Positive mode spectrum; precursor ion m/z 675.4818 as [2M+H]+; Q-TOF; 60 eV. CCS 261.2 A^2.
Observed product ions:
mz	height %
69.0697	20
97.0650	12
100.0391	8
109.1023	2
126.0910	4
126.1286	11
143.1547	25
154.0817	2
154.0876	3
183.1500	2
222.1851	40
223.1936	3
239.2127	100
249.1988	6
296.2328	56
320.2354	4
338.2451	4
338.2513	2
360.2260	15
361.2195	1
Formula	C18H31N3O3
Smiles	CC(=O)NCC(=O)NCC1CCC(CNC(=O)C2(C)CCC2)CC1
